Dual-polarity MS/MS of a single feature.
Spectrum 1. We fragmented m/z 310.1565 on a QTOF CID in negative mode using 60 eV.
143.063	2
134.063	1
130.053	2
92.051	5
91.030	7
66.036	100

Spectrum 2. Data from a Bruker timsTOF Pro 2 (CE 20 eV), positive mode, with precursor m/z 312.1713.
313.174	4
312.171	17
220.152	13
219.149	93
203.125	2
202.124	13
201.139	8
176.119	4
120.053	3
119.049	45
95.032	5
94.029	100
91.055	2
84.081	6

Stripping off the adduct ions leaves 311.1638 from 310.1565 as [M-H]-; 311.1640 from 312.1713 as [M+H]+.
Q: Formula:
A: C18H21N3O2
Q: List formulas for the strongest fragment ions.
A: from the [M+H]+ precursor, 219.149 C13H19N2O+, 202.124 C13H16NO+, 201.139 C13H17N2+, 119.049 C8H7O+, 94.029 C5H4NO+
Q: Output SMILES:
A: Cc1ccc(C(=O)N2CCC(NC(=O)c3cc[nH]c3)CC2)cc1
